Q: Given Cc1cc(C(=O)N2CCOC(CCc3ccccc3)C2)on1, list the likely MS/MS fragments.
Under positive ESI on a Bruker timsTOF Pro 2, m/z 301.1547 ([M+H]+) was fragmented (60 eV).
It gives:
large (>30%):
91.055 [C7H7+]
medium (5-30%):
82.030 [C4H4NO+]; 105.070 [C8H9+]; 110.024 [C5H4NO2+]; 115.055 [C9H7+]; 116.063 [C9H8+]; 128.063 [C10H8+]; 129.070 [C10H9+]; 131.086 [C10H11+]
small (<5%):
77.040 [C6H5+]; 79.055 [C6H7+]; 103.055 [C8H7+]; 127.055 [C10H7+]
